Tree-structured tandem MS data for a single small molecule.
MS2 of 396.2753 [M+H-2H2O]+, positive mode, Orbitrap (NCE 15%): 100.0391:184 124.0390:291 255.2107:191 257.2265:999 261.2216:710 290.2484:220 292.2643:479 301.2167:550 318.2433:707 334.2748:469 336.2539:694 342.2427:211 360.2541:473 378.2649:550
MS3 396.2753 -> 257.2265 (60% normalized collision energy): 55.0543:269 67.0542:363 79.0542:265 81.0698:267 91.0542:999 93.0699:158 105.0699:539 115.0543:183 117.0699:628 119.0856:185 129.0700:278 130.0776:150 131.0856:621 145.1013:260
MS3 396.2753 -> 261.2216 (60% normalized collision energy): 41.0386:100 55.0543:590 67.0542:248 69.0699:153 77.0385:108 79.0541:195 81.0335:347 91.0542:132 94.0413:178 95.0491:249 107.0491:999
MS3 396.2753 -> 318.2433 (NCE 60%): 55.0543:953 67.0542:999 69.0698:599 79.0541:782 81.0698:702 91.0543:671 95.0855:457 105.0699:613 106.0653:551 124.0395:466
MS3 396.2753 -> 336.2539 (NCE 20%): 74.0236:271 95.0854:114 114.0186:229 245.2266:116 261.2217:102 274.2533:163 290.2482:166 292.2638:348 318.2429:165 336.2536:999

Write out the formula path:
C22H38NO5+ -(C4H9NO4)-> C18H29O+
C22H38NO5+ -(C2H4O2)-> C20H34NO3+
Which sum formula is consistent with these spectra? C22H41NO7
Enter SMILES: CCCCCCC(O)CCCCCCC=CC(O)C(O)C(O)C(NC(C)=O)C(=O)O
What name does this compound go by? Sphingofungin D
